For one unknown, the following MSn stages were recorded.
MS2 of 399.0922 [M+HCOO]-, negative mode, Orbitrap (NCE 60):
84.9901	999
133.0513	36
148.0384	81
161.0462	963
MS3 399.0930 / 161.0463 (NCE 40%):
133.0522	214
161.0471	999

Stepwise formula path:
C16H14F3N4O5-, minus C9H9F3O4 gives C7H5N4O-
Suggest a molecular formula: C15H13F3N4O3
Propose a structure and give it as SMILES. N(c1ncnc2onc(C)c12)C(CO)c1ccccc1OC(F)(F)F
